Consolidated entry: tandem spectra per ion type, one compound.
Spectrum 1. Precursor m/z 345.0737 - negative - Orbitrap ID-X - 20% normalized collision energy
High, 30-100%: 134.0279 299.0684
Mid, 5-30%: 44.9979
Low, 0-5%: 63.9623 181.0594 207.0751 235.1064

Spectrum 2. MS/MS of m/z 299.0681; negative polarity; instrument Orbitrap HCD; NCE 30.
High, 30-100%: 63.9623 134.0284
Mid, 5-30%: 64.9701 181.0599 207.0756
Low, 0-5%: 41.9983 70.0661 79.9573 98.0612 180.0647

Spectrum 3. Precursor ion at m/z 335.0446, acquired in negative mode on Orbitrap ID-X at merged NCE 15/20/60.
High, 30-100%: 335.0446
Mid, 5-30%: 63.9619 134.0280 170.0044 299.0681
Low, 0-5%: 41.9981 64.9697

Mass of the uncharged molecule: 300.0755 from 345.0737 as [M+HCOO]-, 300.0754 from 299.0681 as [M-H]-, 300.0752 from 335.0446 as [M+Cl]-.
Question: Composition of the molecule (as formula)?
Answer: C10H15F3N2O3S
Question: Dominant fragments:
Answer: from the [M+Cl]- precursor, 299.0681 C10H14F3N2O3S-; 134.0280 C4H8NO2S-; 63.9619 O2S-
Question: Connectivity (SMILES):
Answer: O=C(NCC1(C(F)(F)F)CC1)N1CCS(=O)(=O)CC1
